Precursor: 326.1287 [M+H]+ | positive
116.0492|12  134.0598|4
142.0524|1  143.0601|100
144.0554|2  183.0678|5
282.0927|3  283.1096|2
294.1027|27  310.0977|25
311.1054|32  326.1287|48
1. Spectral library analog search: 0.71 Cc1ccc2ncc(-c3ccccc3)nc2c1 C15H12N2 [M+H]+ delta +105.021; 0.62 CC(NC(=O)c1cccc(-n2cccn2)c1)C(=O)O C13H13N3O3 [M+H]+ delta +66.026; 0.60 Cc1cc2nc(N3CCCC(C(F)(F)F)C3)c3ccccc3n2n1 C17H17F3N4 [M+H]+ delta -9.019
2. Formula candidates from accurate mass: C21H15N3O (-0.3 ppm), C13H19N5O3S (+1.7 ppm), C10H20FN5O4S (-1.8 ppm), C18H16FN3O2 (-3.8 ppm); 23 CHNOPSFCl formulas within 5 ppm
3. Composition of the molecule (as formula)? C21H15N3O
4. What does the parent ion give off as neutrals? CH3 (a methyl radical) to 311.1054; CH4O (methanol) to 294.1027
5. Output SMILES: COc1ccc2ccccc2c1-c1nnc2ccc3ccccc3n12
6. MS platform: Orbitrap ID-X
7. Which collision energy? 45% (normalized)
